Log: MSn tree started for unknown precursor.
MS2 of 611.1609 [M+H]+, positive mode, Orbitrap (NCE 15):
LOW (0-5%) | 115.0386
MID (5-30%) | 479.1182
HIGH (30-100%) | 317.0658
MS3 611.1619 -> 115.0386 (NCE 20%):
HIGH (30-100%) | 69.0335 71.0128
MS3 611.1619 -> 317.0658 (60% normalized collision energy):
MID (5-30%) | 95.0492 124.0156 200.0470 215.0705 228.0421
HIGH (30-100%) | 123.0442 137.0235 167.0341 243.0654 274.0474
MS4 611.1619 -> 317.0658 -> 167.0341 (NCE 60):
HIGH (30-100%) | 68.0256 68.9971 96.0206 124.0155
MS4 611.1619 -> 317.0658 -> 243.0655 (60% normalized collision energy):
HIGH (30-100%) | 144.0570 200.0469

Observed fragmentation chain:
C27H31O16+ -(C22H24O13)-> C5H7O3+
C27H31O16+ -(C11H18O9)-> C16H13O7+ -(C8H6O3)-> C8H7O4+
C27H31O16+ -(C11H18O9)-> C16H13O7+ -(C2H2O3)-> C14H11O4+
Q: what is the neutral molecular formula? C27H30O16. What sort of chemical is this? Flavonoids / Flavonoid glycosides. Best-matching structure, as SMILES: COc1cc(O)c2c(=O)c(OC3OC(CO)C(O)C(O)C3OC3OCC(O)C(O)C3O)c(-c3ccc(O)c(O)c3)oc2c1.
